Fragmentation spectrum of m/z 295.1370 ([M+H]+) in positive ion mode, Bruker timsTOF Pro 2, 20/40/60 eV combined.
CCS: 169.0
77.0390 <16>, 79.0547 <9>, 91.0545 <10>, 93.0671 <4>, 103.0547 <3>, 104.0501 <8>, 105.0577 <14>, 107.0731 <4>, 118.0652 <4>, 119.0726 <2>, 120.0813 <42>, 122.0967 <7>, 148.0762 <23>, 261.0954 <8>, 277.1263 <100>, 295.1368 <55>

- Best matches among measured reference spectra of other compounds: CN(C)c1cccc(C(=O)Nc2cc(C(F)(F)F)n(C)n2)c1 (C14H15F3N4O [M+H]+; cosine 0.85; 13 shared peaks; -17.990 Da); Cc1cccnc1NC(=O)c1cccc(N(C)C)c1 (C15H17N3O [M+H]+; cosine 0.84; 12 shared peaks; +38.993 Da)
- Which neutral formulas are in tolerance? C14H16F2N4O (+1.7 ppm), C17H15FN4 (+5.6 ppm), C13H20F2O5 (+6.3 ppm), C7H13F3N10 (+7.0 ppm), C13H26O3S2 (-8.9 ppm); 25 CHNOPSFCl formulas within 10 ppm
- Empirical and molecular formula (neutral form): C14H16F2N4O
- Peak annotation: 277.1263 C14H15F2N4+; 148.0762 C9H10NO+; 120.0813 C8H10N+
- In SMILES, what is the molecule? CN(C)c1cccc(C(=O)Nc2ccn(CC(F)F)n2)c1
